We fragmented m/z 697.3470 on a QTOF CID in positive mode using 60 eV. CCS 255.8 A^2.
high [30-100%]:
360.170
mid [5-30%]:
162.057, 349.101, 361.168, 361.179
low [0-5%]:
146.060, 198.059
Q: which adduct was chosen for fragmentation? [2M+Na]+. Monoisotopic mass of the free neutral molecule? 337.1790. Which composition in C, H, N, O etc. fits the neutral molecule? C20H23N3O2. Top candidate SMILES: Cc1ccccc1C(=O)NCC(=O)N1CCN(C)c2ccccc2C1. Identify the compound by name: 2-methyl-N-[2-(1-methyl-2,3,4,5-tetrahydro-1H-1,4-benzodiazepin-4-yl)-2-oxoethyl]benzamide.
